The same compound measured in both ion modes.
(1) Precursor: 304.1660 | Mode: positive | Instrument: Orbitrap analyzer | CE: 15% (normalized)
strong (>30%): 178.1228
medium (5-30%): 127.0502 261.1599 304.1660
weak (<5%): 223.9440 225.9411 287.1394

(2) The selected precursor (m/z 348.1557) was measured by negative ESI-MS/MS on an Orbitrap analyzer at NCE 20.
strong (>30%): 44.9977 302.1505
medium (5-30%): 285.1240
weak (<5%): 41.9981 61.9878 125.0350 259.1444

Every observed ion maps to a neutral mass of 303.1587 from 304.1660 as [M+H]+; 303.1575 from 348.1557 as [M+HCOO]-.
FORMULA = C16H21N3O3
FRAGMENTS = from the [M+HCOO]- precursor, 302.1505 C16H20N3O3-, 285.1240 C16H17N2O3-, 125.0350 C5H5N2O2-, 41.9981 CNO-
SMILES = NC(=O)NC1(C(=O)N2CCC(c3ccc(O)cc3)CC2)CC1
